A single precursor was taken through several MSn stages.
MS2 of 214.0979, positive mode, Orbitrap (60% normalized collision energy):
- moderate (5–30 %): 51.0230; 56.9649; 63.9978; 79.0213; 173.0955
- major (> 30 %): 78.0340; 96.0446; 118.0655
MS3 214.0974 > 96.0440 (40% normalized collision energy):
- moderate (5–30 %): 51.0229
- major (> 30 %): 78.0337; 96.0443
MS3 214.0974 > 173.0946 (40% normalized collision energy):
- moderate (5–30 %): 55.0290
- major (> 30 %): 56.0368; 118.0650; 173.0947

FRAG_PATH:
C12H12N3O+ -(C2HO)-> C10H11N3+
Adduct	[M+H-H2O]+
Formula	C12H13N3O2
Smiles	CC(C)c1cc(C(=O)O)nn1-c1ccccn1
